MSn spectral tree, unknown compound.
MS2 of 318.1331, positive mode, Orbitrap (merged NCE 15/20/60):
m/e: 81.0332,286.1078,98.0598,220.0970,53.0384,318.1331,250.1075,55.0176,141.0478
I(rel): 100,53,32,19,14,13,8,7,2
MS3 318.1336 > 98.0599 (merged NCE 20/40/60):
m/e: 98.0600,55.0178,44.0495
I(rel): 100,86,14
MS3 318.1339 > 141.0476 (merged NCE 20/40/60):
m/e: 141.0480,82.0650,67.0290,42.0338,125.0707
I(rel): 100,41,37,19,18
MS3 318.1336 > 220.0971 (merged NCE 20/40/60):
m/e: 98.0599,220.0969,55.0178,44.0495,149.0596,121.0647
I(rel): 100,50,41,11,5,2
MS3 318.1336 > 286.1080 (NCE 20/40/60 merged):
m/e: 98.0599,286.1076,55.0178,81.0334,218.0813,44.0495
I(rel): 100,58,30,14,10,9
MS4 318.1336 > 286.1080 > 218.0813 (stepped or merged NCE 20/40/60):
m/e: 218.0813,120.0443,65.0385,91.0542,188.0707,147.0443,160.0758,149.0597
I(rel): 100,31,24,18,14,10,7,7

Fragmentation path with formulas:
C17H20NO5+ -(C12H12O4)-> C5H8NO+
C17H20NO5+ -(C5H6O2)-> C12H14NO3+
C17H20NO5+ -(CH4O)-> C16H16NO4+ -(C4H4O)-> C12H12NO3+
1. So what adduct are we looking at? [M+H]+
2. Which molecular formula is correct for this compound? C17H19NO5
3. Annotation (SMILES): COCCN(Cc1ccoc1)C(=O)C1COc2ccccc2O1
